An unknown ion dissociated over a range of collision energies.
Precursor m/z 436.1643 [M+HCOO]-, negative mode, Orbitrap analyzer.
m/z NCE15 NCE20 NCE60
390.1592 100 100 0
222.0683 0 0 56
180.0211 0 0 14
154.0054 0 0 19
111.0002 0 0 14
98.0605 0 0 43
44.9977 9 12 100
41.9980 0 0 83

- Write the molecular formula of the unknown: C20H26ClN3O3
- Which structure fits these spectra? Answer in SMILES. CC(C)N1CC(NC(=O)C2CCCN(C(=O)c3ccc(Cl)cc3)C2)CC1=O
